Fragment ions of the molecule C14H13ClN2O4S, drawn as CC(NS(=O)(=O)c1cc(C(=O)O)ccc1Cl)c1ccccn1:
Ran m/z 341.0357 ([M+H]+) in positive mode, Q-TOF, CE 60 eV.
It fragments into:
strong, > 30 %: 78.0339, 106.0654. medium, 5–30 %: 77.0387. weak, ≤ 5 %: 79.0542, 80.0494, 98.9996.
CCS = 173.2
